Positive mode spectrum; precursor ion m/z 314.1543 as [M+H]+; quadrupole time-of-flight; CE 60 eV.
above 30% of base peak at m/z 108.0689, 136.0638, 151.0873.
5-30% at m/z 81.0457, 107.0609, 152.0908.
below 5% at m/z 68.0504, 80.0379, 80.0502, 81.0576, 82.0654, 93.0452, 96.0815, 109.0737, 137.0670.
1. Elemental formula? C14H23N3O3S
2. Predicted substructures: amide, pyrazole
3. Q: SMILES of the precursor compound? CC(C)c1cc(C(=O)N2CCS(=O)(=O)C(C)(C)C2)nn1C
